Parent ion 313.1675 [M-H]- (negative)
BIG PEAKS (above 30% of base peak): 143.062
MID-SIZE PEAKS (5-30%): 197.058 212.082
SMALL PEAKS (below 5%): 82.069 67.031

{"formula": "C17H22N4O2", "rdbe": "9", "groups": "alcohol; urea; benzene ring; pyrrolidine; pyrazole", "smiles": "CC(NC(=O)N1CCCC1CO)c1cccc(-n2cccn2)c1", "instrument": "Bruker timsTOF Pro 2", "collision_energy": "40 eV", "ccs": "178.7"}
